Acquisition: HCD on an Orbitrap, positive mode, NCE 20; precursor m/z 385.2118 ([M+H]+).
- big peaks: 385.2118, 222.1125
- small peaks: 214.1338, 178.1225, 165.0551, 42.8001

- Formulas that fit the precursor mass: C22H28N2O4 (-1.0 ppm), C14H30ClFN6O3 (-1.7 ppm), C16H37N2O2PS2 (+2.9 ppm), C15H25FN8O3 (+3.0 ppm), C12H30Cl2N10 (+3.5 ppm); 30 CHNOPSFCl formulas within 5 ppm
- Determine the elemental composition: C22H28N2O4
- Precursor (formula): C22H29N2O4+
- Interpret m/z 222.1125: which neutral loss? C10H13NO
- Unsaturation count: 10
- SMILES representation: C(CNC(=O)c1cccc(OC)c1OC)CN1CCOC(c2ccccc2)C1
